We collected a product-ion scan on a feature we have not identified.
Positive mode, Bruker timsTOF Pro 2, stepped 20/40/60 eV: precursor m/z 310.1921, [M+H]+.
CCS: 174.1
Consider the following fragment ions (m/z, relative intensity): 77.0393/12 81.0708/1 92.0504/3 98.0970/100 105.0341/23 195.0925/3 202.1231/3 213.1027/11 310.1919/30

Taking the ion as [M+H]+, the neutral mass is 310.1921 - 1.0073 = 309.1848 Da.
How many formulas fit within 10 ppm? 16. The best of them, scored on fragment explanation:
C11H25ClFN7 +1.4 ppm, 88%
C19H23N3O +2.3 ppm, 90%
C17H28NO2P -3.0 ppm, 88%
C12H28N3O4P +10.0 ppm, 90%
Result: C19H23N3O (+2.3 ppm, RDBE 10). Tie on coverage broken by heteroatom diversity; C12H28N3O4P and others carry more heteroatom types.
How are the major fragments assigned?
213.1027 C13H13N2O+, loss of C6H11N
195.0925 C13H11N2+, loss of C6H13NO
105.0341 C7H5O+, loss of C12H19N3; benzoyl
98.0970 C6H12N+, loss of C13H12N2O
77.0393 C6H5+, loss of C13H19N3O; phenyl
Annotation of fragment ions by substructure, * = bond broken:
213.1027 *N(Cc1ccccn1)C(=O)c1ccccc1
105.0341 *C(=O)c1ccccc1
98.0970 *C1CCCNCC1
77.0393 *c1ccccc1
Conclusion: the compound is O=C(c1ccccc1)N(Cc1ccccn1)C1CCCNCC1, formula C19H23N3O.
